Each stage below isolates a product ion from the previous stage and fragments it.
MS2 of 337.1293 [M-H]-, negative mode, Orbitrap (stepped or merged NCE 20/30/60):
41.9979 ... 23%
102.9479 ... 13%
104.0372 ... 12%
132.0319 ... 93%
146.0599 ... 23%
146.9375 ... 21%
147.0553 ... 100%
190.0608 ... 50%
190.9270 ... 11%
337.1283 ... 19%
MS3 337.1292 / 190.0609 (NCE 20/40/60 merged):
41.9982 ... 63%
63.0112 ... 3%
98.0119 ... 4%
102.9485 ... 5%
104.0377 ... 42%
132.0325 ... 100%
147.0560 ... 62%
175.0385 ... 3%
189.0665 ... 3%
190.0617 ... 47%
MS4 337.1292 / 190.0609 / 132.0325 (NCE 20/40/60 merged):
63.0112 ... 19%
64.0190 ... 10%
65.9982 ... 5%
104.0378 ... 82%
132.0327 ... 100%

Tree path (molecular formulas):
C18H17N4O3-, minus C9H9NO gives C9H8N3O2-, minus C2H4NO gives C7H4N2O-
Formula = C18H18N4O3
Smiles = c1ccc(CC(NC(=O)c2cnn3ccc(OC)cc23)C(N)=O)cc1
